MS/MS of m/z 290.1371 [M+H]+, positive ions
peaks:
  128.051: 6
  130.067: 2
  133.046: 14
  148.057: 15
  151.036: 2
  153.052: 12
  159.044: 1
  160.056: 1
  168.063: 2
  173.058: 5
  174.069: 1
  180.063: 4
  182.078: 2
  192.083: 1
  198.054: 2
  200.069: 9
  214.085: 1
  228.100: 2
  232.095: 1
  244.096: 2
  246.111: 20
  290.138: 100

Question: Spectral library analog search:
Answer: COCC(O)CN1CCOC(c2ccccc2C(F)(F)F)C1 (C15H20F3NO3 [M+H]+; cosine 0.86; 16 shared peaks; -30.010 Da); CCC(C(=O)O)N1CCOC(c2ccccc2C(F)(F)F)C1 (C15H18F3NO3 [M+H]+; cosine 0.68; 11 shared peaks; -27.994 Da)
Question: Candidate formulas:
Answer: C11H19F4NO3 (-1.0 ppm), C14H18F3NO2 (+3.0 ppm), C8H20FN3O7 (+4.5 ppm), C11H22F3NO2S (-8.7 ppm), C9H21F2N3O3S (+9.2 ppm); 24 CHNOPSFCl formulas within 10 ppm
Question: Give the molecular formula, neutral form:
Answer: C14H18F3NO2
Question: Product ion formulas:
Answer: 246.111 C12H15F3NO+, 200.069 C10H9F3N+, 173.058 C9H8F3+
Question: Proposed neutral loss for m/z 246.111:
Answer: C2H4O
Question: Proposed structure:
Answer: O1CCN(CCCO)CC1c1ccccc1C(F)(F)F
Question: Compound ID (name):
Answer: 3-{2-[2-(trifluoromethyl)phenyl]morpholin-4-yl}propan-1-ol
Question: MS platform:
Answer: Bruker timsTOF Pro 2
Question: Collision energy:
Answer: stepped 20/40/60 eV
Question: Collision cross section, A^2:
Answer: 158.6
